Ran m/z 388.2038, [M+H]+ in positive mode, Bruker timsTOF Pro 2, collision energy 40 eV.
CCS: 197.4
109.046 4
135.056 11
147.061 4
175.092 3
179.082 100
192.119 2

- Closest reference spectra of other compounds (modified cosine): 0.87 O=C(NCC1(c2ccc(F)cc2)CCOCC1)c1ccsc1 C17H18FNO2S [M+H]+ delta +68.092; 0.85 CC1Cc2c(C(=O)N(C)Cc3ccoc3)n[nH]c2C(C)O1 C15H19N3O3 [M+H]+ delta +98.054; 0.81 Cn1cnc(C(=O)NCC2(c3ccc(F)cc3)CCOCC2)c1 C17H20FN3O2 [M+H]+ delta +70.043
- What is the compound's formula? C21H26FN3O3
- What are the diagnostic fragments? 109.046 = fluorobenzyl
- IHD? 10
- Enter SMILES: CC1Cc2c(C(=O)N3CCC(O)(Cc4cccc(F)c4)CC3)n[nH]c2C(C)O1
